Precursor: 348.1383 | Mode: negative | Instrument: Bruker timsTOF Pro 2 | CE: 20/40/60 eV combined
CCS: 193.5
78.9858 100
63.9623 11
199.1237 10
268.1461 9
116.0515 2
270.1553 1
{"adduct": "[M-H]-", "formula": "C17H23N3O3S", "smiles": "c12ccccc1[nH]c(C1CCCCN1C(=O)CN(C)S(C)(=O)=O)c2"}
